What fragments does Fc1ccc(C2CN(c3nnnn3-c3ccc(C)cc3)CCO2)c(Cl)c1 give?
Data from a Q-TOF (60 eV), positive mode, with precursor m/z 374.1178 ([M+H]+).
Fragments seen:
77.0394   25 / 79.0552   17 / 91.0547   35 / 104.0500   16 / 106.0658   29 / 118.0550   36 / 131.0610   58 / 132.0688   40 / 133.0735   41 / 143.0064   18 / 146.0723   100 / 158.0719   16 / 239.0985   21 / 251.0869   27 / 266.1094   30
